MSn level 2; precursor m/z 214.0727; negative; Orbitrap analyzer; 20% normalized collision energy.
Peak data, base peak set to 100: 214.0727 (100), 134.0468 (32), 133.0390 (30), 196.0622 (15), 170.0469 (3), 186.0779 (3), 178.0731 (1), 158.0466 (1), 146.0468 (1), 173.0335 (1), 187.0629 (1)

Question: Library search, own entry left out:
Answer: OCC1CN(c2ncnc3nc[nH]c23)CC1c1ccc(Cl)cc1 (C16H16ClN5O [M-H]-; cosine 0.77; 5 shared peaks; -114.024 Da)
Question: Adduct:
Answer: [M-H]-
Question: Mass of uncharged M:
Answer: 215.0807
Question: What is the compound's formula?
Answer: C10H9N5O
Question: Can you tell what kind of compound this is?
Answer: Purines and purine derivatives
Question: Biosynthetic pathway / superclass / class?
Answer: Alkaloids > Pseudoalkaloids
Question: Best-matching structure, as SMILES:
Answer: c1coc(CNc2ncnc3nc[nH]c23)c1
Question: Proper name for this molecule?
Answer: kinetin
